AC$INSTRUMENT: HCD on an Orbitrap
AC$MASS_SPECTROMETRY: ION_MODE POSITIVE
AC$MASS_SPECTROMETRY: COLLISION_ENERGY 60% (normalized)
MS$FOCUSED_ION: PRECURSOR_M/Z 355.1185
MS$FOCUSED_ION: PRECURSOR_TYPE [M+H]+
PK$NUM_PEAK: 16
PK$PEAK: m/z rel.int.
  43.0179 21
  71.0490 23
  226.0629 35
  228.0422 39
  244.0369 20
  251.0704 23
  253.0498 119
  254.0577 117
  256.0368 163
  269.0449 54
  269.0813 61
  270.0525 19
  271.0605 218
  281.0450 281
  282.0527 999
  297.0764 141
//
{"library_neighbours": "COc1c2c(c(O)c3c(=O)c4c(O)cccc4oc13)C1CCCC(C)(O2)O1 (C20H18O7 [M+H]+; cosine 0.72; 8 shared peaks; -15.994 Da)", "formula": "C20H18O6", "precursor_ion": "C20H19O6+", "class": "1-benzopyrans", "smiles": "c1ccc(OC)c2c(=O)c3c(O)c4c(cc3oc12)OC1(C)CCCC4O1", "name": "Chaetoxanthone B"}
